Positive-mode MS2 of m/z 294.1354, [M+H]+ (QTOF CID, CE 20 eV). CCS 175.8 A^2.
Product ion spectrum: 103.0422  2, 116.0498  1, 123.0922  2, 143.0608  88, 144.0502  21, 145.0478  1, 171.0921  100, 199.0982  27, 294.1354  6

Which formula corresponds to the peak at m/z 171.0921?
C11H11N2+
State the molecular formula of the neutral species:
C16H15N5O
From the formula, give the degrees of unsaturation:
12
Proposed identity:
N-ethyl-N-(pyridin-4-yl)-4-(1H-1,2,3-triazol-1-yl)benzamide
Q: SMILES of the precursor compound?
CCN(C(=O)c1ccc(-n2ccnn2)cc1)c1ccncc1
